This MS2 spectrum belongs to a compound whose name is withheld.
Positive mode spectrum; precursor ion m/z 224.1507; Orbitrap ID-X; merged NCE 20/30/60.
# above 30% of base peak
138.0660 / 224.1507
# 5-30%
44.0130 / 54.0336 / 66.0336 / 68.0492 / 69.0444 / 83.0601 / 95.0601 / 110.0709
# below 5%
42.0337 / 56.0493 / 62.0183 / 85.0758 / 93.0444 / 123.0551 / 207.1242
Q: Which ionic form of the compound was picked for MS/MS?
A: [M+H]+
Q: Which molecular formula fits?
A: C10H17N5O
Q: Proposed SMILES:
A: Cn1cc(CN2CCC(N)C2)c(C(N)=O)n1
